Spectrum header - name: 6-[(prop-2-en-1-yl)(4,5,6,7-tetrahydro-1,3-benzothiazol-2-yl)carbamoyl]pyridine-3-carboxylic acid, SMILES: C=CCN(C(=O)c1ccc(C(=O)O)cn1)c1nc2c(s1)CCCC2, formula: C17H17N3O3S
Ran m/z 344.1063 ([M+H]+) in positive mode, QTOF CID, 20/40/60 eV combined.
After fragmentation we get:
strong (>30%): 122.025 [C6H4NO2+] 181.044 [C8H9N2OS+] 344.107 [C17H18N3O3S+]
medium (5-30%): 150.020 [C7H4NO3+] 153.012 153.049 [C7H9N2S+] 189.066 [C10H9N2O2+] 221.075 [C11H13N2OS+] 275.072 303.068 [C14H13N3O3S+]
weak (<5%): 78.034 [C5H4N+] 302.060 [C14H12N3O3S+]
CCS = 181.2
